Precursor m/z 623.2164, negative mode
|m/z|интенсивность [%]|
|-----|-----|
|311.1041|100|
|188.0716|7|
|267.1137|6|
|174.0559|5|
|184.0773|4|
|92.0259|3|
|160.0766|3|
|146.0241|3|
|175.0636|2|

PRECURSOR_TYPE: [2M-H]-. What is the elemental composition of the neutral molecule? C17H16N2O4. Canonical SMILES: O=C(NC1(C(=O)O)CC1)c1cccc(OCc2cccnc2)c1. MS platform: Bruker timsTOF Pro 2. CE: stepped 20/40/60 eV. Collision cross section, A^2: 239.6.
